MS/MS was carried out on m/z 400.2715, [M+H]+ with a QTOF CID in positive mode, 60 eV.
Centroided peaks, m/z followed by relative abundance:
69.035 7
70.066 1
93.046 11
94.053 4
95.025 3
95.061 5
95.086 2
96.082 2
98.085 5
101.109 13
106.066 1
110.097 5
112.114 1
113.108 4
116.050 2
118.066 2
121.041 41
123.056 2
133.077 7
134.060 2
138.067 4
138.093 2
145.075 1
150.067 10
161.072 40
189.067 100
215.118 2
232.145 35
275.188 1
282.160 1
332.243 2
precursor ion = C22H34N5O2+
fragments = 232.145 C13H18N3O+; 189.067 C10H9N2O2+; 161.072 C9H9N2O+; 150.067 C7H8N3O+; 121.041 C6H5N2O+; 101.109 C5H13N2+; 93.046 C5H5N2+; 69.035 C4H5O+
formula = C22H33N5O2
smiles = N1(C)CCN(CC2(C)CCN(C(=O)c3ccnc(NC(=O)C4CC4)c3)CC2)CC1
